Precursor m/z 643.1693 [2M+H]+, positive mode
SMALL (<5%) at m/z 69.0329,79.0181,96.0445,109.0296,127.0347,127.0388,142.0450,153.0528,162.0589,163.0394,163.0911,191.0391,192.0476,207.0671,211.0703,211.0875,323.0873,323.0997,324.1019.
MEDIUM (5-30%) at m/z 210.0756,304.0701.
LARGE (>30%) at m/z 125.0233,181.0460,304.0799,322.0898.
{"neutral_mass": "321.0813", "formula": "C16H13F2NO4", "precursor_ion": "C32H27F4N2O8+", "fragments": "210.0756 C10H12NO4+, 181.0460 C10H7F2O+, 125.0233 C6H5O3+", "name": "5-({[2-(3,4-difluorophenyl)cyclopropyl]formamido}methyl)furan-2-carboxylic acid", "smiles": "O=C(NCc1ccc(C(=O)O)o1)C1CC1c1ccc(F)c(F)c1", "instrument": "Bruker timsTOF Pro 2", "collision_energy": "20/40/60 eV combined", "ccs": "234.6"}
